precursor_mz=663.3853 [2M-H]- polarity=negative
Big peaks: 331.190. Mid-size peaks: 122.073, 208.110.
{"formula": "C16H24N6O2", "precursor_ion": "C32H47N12O4-", "groups": "amide; pyrazole", "smiles": "CCc1nc(C(C)NC(=O)c2cn(C)nc2C2CCOCC2)n[nH]1", "name": "N-[1-(5-ethyl-1H-1,2,4-triazol-3-yl)ethyl]-1-methyl-3-(oxan-4-yl)-1H-pyrazole-4-carboxamide", "instrument": "Bruker timsTOF Pro 2", "collision_energy": "20/40/60 eV combined", "ccs": "254.2"}
